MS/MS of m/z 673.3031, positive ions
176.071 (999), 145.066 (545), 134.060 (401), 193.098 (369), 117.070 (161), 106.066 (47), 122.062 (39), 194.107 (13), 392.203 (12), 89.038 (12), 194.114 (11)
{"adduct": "[2M+H]+", "formula": "C20H20N2O3", "fragments": "193.098 C10H13N2O2+, 176.071 C10H10NO2+, 145.066 C10H9O+, 134.060 C8H8NO+, 117.070 C9H9+", "groups": "amide, benzene ring, furan", "smiles": "CC(=O)NCc1ccc(C(=O)NCCc2cc3ccccc3o2)cc1", "instrument": "Bruker timsTOF Pro 2", "collision_energy": "60 eV", "ccs": "250.9"}
